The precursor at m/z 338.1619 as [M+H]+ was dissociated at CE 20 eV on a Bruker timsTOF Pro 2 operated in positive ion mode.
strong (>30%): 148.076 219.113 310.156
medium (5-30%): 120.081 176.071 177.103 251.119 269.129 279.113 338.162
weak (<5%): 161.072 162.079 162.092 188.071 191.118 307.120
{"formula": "C18H19N5O2", "smiles": "CNC(=O)c1ccc(CN(C)C(=O)Cn2nnc3ccccc32)cc1"}
